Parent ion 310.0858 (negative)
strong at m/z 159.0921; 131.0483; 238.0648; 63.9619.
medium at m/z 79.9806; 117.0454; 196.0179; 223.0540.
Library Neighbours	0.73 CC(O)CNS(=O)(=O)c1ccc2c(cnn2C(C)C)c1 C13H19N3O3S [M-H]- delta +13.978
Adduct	[M-H]-
Formula	C13H17N3O4S
Fragments	238.0648 C10H12N3O2S-, 159.0921 C10H11N2-, 63.9619 O2S-
Groups	carboxylic acid, sulfonamide, benzene ring, pyrazole
Smiles	CC(NS(=O)(=O)c1ccc2c(cnn2C(C)C)c1)C(=O)O
Instrument	Orbitrap ID-X
Collision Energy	NCE 60
